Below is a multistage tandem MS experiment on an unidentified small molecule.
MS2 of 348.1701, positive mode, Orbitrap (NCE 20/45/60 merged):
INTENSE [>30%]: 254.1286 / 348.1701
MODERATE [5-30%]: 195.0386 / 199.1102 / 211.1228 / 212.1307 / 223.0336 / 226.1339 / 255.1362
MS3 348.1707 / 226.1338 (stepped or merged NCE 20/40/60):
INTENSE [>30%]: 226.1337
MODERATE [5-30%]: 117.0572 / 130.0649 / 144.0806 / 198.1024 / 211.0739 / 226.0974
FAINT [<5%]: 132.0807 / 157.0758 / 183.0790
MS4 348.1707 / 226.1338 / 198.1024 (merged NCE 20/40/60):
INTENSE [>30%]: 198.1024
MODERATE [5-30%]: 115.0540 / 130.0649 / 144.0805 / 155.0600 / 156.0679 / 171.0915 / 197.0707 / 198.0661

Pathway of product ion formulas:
C21H22N3O2+, minus C7H6O2 gives C14H16N3+, minus C2H4 gives C12H12N3+
What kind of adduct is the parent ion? [M+H]+. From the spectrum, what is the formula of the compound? C21H21N3O2. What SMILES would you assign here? CC(Oc1ccccc1)C(=O)Nc1cccc(-c2cnc3n2CCC3)c1.
